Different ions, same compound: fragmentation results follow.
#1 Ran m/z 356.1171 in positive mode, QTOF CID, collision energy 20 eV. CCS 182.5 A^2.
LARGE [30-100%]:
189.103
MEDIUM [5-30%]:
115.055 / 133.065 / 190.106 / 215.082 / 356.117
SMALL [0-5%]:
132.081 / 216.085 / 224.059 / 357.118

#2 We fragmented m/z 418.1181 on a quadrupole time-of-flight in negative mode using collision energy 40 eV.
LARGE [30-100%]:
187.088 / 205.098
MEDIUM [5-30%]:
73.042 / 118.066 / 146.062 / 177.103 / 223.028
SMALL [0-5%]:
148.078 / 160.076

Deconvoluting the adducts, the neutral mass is 373.1204 from 356.1171 as [M+H-H2O]+; 373.1199 from 418.1181 as [M+HCOO]-.
Formula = C19H20ClN3O3
Fragments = from the [M+H-H2O]+ precursor, 215.082 C12H11N2O2+; 189.103 C11H13N2O+; 133.065 C9H9O+; 132.081 C9H10N+; 115.055 C9H7+
Name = 2-({[(4-chlorophenyl)methyl]carbamoyl}amino)-N-(2-hydroxy-2,3-dihydro-1H-inden-1-yl)acetamide
Smiles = C(NC(=O)NCC(=O)NC1c2ccccc2CC1O)c1ccc(Cl)cc1
